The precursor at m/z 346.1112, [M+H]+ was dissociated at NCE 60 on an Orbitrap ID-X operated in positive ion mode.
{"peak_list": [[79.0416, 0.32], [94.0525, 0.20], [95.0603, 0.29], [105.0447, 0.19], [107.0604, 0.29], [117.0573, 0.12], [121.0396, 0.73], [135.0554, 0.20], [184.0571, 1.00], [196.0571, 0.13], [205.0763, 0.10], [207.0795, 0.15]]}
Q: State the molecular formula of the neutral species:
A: C16H13F2N5O2
Q: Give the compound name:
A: 1-[4-(difluoromethoxy)phenyl]-5-methyl-N-(3-pyridinyl)-1H-1,2,3-triazole-4-carboxamide
Q: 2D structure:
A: Cc1c(C(=O)Nc2cccnc2)nnn1-c1ccc(OC(F)F)cc1
